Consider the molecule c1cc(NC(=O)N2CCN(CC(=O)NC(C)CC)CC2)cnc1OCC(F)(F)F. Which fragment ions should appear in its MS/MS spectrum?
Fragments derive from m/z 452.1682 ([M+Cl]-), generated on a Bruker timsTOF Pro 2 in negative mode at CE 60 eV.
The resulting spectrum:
	107.0366;61
	108.0354;75
	109.0408;72
	109.0429;117
	129.1033;128
	134.0492;48
	135.0202;999
	135.0564;118
	142.0982;77
	147.0537;195
	147.0597;60
	148.0658;109
	176.0832;150
	177.0090;42
	190.0958;57
	190.0985;134
	191.1056;80
	198.1613;890
	234.1094;52
	289.1638;91
Ion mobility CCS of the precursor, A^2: 217.7
